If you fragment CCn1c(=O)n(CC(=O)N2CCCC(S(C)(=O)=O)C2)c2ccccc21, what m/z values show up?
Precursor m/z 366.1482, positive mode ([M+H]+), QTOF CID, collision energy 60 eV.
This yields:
175.0872 / 91%, 147.0923 / 10%, 147.0557 / 53%, 132.0688 / 2%, 119.0609 / 100%, 92.0498 / 5%
Ion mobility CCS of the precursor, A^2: 179.2
